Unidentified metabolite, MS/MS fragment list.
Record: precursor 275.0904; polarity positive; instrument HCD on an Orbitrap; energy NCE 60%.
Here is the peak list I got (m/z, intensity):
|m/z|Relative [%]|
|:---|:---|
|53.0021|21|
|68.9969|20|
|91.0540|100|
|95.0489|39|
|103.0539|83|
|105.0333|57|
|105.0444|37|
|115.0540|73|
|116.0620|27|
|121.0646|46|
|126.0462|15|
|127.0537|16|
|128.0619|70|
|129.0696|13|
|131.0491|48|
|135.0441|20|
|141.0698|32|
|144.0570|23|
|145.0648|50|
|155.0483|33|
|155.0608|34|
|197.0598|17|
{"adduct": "[M+H]+", "formula": "C15H14O5", "smiles": "COC1=CC(=O)OC1=C(OC)C1OC1c1ccccc1"}
